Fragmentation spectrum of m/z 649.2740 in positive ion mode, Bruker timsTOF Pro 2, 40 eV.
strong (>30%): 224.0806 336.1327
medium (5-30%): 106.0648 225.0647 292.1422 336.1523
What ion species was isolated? [2M+Na]+
Composition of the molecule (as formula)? C17H19N3O3
What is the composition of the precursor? C34H38N6NaO6+
Assigned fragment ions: 336.1327 C17H19N3NaO3+; 292.1422 C16H19N3NaO+; 224.0806 C13H10N3O+
What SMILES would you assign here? Cc1ccccc1-n1cc(C(=O)NC(C)(C(=O)O)C2CC2)cn1
